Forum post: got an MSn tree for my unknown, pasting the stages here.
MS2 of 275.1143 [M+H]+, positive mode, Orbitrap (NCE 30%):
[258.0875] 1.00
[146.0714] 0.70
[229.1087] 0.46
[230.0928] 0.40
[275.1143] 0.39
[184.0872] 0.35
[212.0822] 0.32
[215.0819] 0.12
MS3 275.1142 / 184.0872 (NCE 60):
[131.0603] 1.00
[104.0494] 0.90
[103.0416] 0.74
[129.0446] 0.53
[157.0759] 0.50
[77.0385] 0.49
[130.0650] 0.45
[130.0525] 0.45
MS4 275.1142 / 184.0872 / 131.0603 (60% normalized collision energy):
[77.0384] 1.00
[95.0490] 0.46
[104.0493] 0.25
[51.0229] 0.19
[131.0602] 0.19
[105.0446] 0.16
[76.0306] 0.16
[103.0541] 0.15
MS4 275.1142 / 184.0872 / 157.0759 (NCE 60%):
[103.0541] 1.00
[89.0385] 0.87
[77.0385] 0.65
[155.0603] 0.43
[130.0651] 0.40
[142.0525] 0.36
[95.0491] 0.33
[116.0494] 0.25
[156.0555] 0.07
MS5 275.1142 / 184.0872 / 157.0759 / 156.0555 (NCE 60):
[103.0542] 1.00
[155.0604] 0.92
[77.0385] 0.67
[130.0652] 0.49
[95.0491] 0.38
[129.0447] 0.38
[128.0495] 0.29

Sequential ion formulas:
C13H15N4O3+, minus C2H5NO3 gives C11H10N3+, minus C3H3N gives C8H7N2+
C13H15N4O3+, minus C2H5NO3 gives C11H10N3+, minus CHN gives C10H9N2+
1. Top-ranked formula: C13H14N4O3
2. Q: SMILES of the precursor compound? c12ccccc1c(NC(CCC(N)=O)C(=O)O)ncn2
